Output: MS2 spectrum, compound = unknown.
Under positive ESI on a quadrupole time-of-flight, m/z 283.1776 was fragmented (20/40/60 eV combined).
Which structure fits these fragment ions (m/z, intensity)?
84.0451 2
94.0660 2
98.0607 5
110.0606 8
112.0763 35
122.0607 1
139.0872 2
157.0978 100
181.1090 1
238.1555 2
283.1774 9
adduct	[M+H]+
neutral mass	282.1692
precursor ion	C13H23N4O3+
fragments	157.0978 C7H13N2O2+, 112.0763 C6H10NO+, 110.0606 C6H8NO+, 98.0607 C5H8NO+
formula	C13H22N4O3
rdbe	5
smiles	CCCCc1nc(CN2CCC(O)(C(N)=O)CC2)no1
name	1-[(5-butyl-1,2,4-oxadiazol-3-yl)methyl]-4-hydroxypiperidine-4-carboxamide
